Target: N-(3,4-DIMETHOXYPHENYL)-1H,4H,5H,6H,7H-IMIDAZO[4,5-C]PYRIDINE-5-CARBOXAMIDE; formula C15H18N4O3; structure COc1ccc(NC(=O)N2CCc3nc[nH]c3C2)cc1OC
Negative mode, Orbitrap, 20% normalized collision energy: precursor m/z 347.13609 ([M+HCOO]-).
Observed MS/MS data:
data <- data.frame(mz = c(44.99764, 93.04546, 122.07184, 207.07703, 301.13065),
  rel = c(63, 24, 999, 24, 998),
  assignment = c(NA, "C5H5N2-", "C6H8N3-", "C10H11N2O3-", "C15H17N4O3-"))
